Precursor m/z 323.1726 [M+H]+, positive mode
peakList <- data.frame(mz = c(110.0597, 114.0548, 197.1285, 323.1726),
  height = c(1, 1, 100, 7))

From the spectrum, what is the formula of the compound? C15H22N4O4. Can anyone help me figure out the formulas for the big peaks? 197.1285 C10H17N2O2+. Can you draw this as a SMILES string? COc1cncc(OC2CCCN(C(=O)N3CCOCC3)C2)n1. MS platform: Orbitrap ID-X. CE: NCE 15%.
